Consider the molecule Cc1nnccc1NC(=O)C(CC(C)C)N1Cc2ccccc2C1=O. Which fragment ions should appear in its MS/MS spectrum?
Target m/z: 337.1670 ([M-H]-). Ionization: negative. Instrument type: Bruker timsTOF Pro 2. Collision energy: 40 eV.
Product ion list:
(108.0571 100) [C5H6N3-]  (223.0750 42)  (132.0458 26) [C8H6NO-]  (200.1071 6) [C13H14NO-]  (222.0656 3)  (204.1111 3)
